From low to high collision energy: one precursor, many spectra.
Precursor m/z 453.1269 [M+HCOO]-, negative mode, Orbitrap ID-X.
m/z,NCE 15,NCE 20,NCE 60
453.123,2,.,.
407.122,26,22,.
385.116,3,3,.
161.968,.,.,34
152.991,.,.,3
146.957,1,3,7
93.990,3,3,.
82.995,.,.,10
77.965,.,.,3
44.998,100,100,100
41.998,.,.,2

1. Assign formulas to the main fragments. 407.122 C18H23N4O3S2-
2. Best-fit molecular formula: C18H24N4O3S2
3. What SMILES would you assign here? CN(C)c1ccc(CNC(=O)C2CCN(S(=O)(=O)c3cccs3)CC2)cn1
